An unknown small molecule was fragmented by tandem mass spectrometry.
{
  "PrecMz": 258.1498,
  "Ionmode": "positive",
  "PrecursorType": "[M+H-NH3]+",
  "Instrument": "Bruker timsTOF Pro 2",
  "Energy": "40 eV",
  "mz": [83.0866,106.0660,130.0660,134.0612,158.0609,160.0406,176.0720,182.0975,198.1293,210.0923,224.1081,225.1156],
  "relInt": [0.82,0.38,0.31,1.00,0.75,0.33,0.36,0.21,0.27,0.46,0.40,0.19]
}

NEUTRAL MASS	274.1681
PRECURSOR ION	C16H20NO2+
FRAGMENTS	224.1081 C15H14NO+; 210.0923 C14H12NO+; 176.0720 C10H10NO2+; 160.0406 C9H6NO2+; 158.0609 C10H8NO+; 134.0612 C8H8NO+; 106.0660 C7H8N+; 83.0866 C6H11+
FORMULA	C16H22N2O2
RDBE	7
GROUPS	amide; benzene ring
SMILES	Cc1cccc(NC(=O)CC(C)(C)C2CC2)c1C(N)=O
